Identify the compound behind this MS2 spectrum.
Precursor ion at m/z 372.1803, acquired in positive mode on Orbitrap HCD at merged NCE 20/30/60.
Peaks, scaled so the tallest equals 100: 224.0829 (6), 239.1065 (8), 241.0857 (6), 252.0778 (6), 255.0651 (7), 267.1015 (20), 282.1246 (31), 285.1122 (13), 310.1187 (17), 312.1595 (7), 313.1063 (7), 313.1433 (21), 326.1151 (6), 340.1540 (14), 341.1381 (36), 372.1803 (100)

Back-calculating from [M+H]+, 372.1803 - 1.0073 yields a neutral mass of 371.1730 Da.
Only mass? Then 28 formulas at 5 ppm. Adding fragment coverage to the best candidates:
C19H27F2NO2S -0.1 ppm, 93%
C11H23F2N7O5 +0.4 ppm, 91%
C21H25NO5 -0.7 ppm, 92%
C12H27FN5O5P -1.0 ppm, 82%
C14H22FN7O4 +3.5 ppm, 69%
Rather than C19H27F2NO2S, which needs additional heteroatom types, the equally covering C21H25NO5 is selected (-0.7 ppm, RDBE 10).
Assigned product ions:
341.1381 C20H21O5+, loss of methylamine (CH5N)
313.1433 C19H21O4+, loss of C2H5NO
310.1187 C19H18O4+, loss of C2H8NO
282.1246 C18H18O3+, loss of C3H8NO2
267.1015 C17H15O3+, loss of C4H11NO2
Parts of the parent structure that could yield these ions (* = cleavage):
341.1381 *C1CCc2cc(OC)c(OC)c(OC)c2-c2ccc(OC)c(=O)cc21
Primary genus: Colchicum
Compound: Demecolcine. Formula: C21H25NO5. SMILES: CNC1CCc2cc(OC)c(OC)c(OC)c2-c2ccc(OC)c(=O)cc21.
